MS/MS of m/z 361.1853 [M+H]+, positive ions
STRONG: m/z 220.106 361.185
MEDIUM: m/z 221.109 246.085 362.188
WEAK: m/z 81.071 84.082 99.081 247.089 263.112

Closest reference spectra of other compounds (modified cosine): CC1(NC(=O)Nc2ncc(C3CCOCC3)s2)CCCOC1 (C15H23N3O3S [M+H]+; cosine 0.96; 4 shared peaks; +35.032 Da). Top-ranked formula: C16H23F3N4O2. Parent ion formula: C16H24F3N4O2+. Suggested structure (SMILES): O=C(NC1CCCOCC1)N1CCC(n2ccc(C(F)(F)F)n2)CC1. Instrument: Bruker timsTOF Pro 2. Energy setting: 20 eV. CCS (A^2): 176.4.
